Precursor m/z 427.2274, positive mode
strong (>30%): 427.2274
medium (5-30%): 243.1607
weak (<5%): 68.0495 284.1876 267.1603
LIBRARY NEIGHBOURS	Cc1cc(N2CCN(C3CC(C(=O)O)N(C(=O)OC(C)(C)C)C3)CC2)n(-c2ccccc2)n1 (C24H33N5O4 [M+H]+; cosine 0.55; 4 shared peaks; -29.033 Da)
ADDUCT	[M+H]+
FORMULA	C22H30N6OS
FRAGMENTS	243.1607 C14H19N4+, 68.0495 C4H6N+
CLASS	Organic acids and derivatives > Carboxylic acids and derivatives > Amino acids, peptides, and analogues
SMILES	Cc1cc(N2CCN(C3CNC(C(=O)N4CCSC4)C3)CC2)n(-c2ccccc2)n1
NAME	Teneligliptin
INSTRUMENT	Orbitrap ID-X
COLLISION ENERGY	NCE 20%
